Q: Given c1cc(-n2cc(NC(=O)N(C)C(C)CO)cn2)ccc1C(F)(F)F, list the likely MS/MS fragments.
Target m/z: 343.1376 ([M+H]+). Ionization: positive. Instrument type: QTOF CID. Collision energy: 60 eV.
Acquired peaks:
S [30-100%] at m/z 145.0263 [C7H4F3+], 172.0370, 199.0483, 72.0814 [C4H10N+].
M [5-30%] at m/z 184.0367, 211.0496, 254.0520, 90.0916 [C4H12NO+].
